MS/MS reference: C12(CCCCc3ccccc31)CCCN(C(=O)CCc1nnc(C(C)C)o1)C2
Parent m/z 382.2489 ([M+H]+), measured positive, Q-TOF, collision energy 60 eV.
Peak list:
large (> 30 %)	167.0824,100.0402,117.0711,129.0707,131.0863,113.0719,145.1023,157.1020
